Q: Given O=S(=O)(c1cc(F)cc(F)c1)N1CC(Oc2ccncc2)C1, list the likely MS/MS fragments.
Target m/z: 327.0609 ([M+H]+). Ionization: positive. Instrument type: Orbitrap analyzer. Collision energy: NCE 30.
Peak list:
54.034 (124)
127.035 (63)
141.026 (96)
160.987 (176)
176.982 (979)
232.024 (1000)
272.019 (201)
327.061 (146)
